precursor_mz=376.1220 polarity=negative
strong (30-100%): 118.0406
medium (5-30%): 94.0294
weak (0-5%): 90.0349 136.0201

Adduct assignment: [M-H]-
Formula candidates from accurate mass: C20H16FN5O2 (+1.3 ppm), C12H17F6N5O2 (+1.7 ppm), C12H29ClN3O4PS (-3.2 ppm), C15H16F5N5O (+4.7 ppm); 53 CHNOPSFCl formulas within 5 ppm
Formula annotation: C20H16FN5O2
Substructures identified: amide, benzene ring, pyridine, aryl fluoride
Please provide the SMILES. O=C(Cn1nnc2ccccc21)NCc1ccc(Oc2cccnc2)c(F)c1
What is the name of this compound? 2-(1H-1,2,3-benzotriazol-1-yl)-N-{[3-fluoro-4-(pyridin-3-yloxy)phenyl]methyl}acetamide
MS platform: Orbitrap ID-X
CE: NCE 60
